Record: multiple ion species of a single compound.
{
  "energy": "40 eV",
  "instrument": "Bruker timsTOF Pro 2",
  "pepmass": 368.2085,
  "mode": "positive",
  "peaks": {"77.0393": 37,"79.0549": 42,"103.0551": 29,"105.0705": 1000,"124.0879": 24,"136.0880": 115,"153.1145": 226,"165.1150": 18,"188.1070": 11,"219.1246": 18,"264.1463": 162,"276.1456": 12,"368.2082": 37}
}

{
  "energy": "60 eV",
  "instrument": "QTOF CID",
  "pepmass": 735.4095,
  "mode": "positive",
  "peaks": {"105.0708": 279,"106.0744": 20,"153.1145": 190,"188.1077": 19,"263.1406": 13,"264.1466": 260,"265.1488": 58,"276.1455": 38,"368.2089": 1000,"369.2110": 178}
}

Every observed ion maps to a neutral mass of 367.2012 from 368.2085 as [M+H]+, 367.2011 from 735.4095 as [2M+H]+.
formula	C20H25N5O2
fragments	from the [M+H]+ precursor, 264.1463 C12H18N5O2+; 153.1145 C7H13N4+; 136.0880 C7H10N3+; 105.0705 C8H9+; 79.0549 C6H7+
smiles	Cc1ccc(CN2C(=O)CCC2C(=O)NCc2nnc3n2CCCC3)cc1
